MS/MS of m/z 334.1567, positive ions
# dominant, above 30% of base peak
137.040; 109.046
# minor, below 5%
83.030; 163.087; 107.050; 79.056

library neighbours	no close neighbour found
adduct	[M+H]+
neutral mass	333.1489
formula	C17H20FN3O3
smiles	Cc1noc(C2CC(O)C(CNC(=O)c3cccc(F)c3C)C2)n1
instrument	Bruker timsTOF Pro 2
collision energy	40 eV
ccs	179.4
